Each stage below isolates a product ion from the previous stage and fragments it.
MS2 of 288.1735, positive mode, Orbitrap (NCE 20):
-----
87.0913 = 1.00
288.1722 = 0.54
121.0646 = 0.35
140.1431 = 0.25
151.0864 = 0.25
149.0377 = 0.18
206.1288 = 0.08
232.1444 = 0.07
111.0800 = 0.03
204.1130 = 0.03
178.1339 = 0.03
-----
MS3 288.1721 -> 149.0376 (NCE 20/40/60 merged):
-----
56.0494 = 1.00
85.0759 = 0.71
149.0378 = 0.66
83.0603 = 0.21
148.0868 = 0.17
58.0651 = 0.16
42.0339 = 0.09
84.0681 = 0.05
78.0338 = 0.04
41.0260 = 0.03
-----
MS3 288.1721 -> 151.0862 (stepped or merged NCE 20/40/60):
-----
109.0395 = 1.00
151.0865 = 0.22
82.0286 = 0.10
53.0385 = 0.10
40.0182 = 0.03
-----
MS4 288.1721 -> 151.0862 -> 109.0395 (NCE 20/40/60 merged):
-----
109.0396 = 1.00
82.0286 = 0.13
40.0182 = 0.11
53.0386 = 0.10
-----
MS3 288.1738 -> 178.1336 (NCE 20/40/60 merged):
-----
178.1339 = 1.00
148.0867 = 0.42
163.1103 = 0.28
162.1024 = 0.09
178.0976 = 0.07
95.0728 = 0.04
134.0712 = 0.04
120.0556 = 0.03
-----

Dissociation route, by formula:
C13H26N3O2S+ -(C9H17N)-> C4H9N2O2S+
Adduct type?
[M+H]+
Which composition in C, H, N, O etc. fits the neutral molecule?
C13H25N3O2S
Structure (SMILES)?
N1CCN(S(=O)(=O)N2CCCCC2C2CCC2)CC1
